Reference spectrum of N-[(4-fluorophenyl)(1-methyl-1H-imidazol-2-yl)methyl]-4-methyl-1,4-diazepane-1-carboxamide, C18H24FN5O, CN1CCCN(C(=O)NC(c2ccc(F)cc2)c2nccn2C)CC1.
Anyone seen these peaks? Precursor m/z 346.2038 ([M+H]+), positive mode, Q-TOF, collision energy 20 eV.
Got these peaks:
115.124: 707 C6H15N2+;
189.083: 99 C11H10FN2+;
232.089: 999 C12H11FN3O+;
346.203: 40 C18H25FN5O+
Ion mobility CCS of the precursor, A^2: 178.1
